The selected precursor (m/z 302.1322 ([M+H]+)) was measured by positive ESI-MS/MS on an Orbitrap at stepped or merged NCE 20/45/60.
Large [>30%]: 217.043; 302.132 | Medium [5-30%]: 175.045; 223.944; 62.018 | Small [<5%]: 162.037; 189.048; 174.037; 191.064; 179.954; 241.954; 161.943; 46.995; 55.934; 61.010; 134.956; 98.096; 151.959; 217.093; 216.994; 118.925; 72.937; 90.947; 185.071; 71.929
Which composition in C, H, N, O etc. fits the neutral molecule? C16H19N3OS
Give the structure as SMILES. O=C(NCc1ccnc(-c2ccsc2)c1)NC1CCCC1
